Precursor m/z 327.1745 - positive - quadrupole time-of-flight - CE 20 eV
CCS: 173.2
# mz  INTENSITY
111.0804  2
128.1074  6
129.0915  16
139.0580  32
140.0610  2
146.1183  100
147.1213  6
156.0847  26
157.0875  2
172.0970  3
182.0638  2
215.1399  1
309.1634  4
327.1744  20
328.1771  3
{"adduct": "[M+H]+", "formula": "C16H26N2O3S", "smiles": "Cc1ccc(CC(C)NC(=O)NCC2(CO)CCOCC2)s1"}
